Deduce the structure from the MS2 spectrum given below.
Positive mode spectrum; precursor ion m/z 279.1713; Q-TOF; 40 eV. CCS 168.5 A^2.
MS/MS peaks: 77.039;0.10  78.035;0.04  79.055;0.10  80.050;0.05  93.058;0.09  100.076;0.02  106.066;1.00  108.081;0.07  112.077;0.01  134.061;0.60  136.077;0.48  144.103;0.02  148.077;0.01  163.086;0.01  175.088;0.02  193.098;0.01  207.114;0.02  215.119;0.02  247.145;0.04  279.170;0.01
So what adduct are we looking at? [M+H]+. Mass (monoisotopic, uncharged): 278.1630. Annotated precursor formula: C15H23N2O3+. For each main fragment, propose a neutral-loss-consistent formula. 136.077 C8H10NO+; 134.061 C8H8NO+; 106.066 C7H8N+; 79.055 C6H7+; 77.039 C6H5+. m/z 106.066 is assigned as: C7H8N+. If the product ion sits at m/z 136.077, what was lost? C7H13NO2. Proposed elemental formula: C15H22N2O3. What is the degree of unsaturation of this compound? 6. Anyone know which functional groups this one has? amide, methoxy, pyridine, pyrrolidine. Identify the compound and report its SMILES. CCc1cncc(C(=O)N2CC(OC)CC2COC)c1.
